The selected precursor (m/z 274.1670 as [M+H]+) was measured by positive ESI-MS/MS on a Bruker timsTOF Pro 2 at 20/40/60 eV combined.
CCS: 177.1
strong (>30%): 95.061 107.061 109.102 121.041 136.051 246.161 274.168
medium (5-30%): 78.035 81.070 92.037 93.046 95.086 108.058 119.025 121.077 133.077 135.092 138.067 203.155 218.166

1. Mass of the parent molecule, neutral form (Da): 273.1590
2. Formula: C14H19N5O
3. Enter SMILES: CC1(C)CCC(NC(=O)c2ccc3nnnn3c2)CC1
